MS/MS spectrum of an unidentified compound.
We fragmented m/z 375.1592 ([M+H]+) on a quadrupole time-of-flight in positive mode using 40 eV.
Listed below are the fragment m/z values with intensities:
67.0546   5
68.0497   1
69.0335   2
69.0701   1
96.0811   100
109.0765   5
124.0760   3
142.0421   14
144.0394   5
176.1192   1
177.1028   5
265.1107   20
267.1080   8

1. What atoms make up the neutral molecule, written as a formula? C19H23ClN4O2
2. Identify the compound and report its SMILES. Cc1ccc(NC(=O)CNC2(c3noc(C4CC4)n3)CCCC2)cc1Cl
